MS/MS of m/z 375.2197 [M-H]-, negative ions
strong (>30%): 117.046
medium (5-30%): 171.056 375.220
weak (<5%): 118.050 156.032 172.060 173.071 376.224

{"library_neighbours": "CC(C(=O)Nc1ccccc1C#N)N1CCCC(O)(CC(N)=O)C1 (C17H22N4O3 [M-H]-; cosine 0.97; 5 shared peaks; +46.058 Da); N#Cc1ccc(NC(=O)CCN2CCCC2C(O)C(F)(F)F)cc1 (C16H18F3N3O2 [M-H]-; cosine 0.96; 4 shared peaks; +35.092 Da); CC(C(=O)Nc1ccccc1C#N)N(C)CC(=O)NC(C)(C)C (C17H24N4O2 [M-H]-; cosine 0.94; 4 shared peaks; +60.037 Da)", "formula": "C23H28N4O", "groups": "amide, tertiary amine, aniline nitrogen, nitrile, benzene ring, piperidine", "smiles": "CC(C(=O)Nc1cccc(C#N)c1)N(C)Cc1ccccc1N1CCCCC1", "instrument": "Bruker timsTOF Pro 2", "collision_energy": "40 eV", "ccs": "196.3"}
